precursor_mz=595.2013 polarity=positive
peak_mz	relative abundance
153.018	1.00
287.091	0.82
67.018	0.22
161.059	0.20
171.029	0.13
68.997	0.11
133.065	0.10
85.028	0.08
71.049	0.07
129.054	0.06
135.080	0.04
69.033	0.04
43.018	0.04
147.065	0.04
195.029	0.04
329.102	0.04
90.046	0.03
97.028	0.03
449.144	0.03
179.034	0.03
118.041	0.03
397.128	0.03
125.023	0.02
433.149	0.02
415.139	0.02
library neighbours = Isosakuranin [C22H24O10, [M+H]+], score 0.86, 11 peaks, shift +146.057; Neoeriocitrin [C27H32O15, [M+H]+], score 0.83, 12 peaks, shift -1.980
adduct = [M+H]+
neutral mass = 594.1949
candidate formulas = C33H30N4O5S (+0.6 ppm), C28H34O14 (-1.4 ppm), C22H39ClO16 (+2.3 ppm), C19H32F5N8O4PS (+2.6 ppm), C30H32Cl2N6O3 (+4.6 ppm); 391 CHNOPSFCl formulas within 5 ppm
formula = C28H34O14
fragments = 287.091 C16H15O5+, 171.029 C7H7O5+, 161.059 C10H9O2+, 153.018 C7H5O4+, 133.065 C9H9O+, 85.028 C4H5O2+, 68.997 C3HO2+, 67.018 C4H3O+
rdbe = 12
np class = Shikimates and Phenylpropanoids / Flavonoids
smiles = O1c2cc(OC3OC(CO)C(O)C(O)C3OC3OC(C)C(O)C(O)C3O)cc(O)c2C(=O)CC1c1ccc(OC)cc1
name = Poncirin
main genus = Citrus
instrument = Orbitrap ID-X, MSn scans merged into one pseudo-MS2
collision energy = NCE 15/20/40/60 merged
